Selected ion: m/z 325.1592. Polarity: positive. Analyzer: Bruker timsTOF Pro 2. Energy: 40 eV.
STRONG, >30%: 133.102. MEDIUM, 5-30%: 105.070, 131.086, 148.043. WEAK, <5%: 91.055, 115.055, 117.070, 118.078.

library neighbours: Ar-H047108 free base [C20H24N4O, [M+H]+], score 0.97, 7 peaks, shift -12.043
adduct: [M+H]+
neutral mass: 324.1508
formula: C16H24N2O3S
precursor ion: C16H25N2O3S+
smiles: Cc1ccc(C(C)NC(=O)CN2CCS(=O)(=O)CC2)cc1C
name: N-[1-(3,4-dimethylphenyl)ethyl]-2-(1,1-dioxo-1lambda6-thiomorpholin-4-yl)acetamide
